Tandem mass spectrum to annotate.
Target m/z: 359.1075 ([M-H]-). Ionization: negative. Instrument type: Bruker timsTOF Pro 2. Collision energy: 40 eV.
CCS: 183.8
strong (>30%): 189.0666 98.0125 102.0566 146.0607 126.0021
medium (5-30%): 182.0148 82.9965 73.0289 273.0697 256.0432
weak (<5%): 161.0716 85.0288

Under [M-H]-, neutral M equals 359.1075 + 1.0073 = 360.1148 Da.
With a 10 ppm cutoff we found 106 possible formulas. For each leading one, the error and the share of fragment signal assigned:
C16H14F2N6O2 +0.4 ppm, 100%
C11H20N8O2S2 -0.8 ppm, 100%
C17H18FN4O2P -1.0 ppm, 97%
C18H20N2O4S +1.1 ppm, 100%
The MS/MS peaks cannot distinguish C18H20N2O4S from C16H14F2N6O2. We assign C18H20N2O4S (+1.1 ppm error, RDBE 10).
Subformula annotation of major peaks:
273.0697 C14H13N2O2S-, loss of C4H6O2
256.0432 C14H10NO2S-, loss of C4H9NO2
189.0666 C10H9N2O2-, loss of C8H10O2S
182.0148 C7H6N2O2S-, loss of C11H13O2
146.0607 C9H8NO-, loss of C9H11NO3S
126.0021 C5H4NOS-, loss of C13H15NO3
102.0566 C4H8NO2-, loss of C14H11NO2S
82.9965 C4H3S-, loss of C14H16N2O4
73.0289 C3H5O2-, loss of C15H14N2O2S
So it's CC(CNC(=O)C(Cc1ccccc1)NC(=O)c1cccs1)C(=O)O, which fits C18H20N2O4S.
